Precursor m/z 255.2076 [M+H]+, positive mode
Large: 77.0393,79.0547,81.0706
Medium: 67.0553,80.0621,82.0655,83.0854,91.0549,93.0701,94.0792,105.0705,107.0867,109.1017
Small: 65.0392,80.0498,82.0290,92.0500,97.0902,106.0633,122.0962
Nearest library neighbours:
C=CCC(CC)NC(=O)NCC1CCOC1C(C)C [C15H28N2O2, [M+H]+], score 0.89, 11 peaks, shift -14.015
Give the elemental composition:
C14H26N2O2
Peak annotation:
91.0549 C7H7+, 83.0854 C6H11+, 81.0706 C6H9+, 79.0547 C6H7+, 77.0393 C6H5+
Annotation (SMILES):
CC(C)C1OCCC1CNC(=O)NCC1CC1C
Record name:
3-[(2-methylcyclopropyl)methyl]-1-{[(2R,3R)-2-(propan-2-yl)oxolan-3-yl]methyl}urea
Instrument:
Bruker timsTOF Pro 2
Collision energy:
60 eV
Collision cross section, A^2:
162.9
